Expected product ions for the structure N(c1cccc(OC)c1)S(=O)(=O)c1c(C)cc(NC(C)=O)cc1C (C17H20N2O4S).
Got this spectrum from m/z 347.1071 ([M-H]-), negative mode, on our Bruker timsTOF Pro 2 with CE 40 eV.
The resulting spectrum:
121.053:100 161.084:68 208.044:58 241.110:16 253.097:41 267.113:12 317.061:48 347.107:25
